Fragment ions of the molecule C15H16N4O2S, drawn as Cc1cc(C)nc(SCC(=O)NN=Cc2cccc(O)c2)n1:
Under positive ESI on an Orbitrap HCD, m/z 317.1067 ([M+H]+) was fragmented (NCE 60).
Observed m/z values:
- Large (over 30%): 94.0648 [C6H8N+]; 153.0477 [C7H9N2S+]
- Medium (5 to 30%): 95.0726
- Small (up to 5%): 136.0212 [C7H6NS+]; 137.0706 [C7H9N2O+]; 141.0478 [C6H9N2S+]; 181.0429 [C8H9N2OS+]
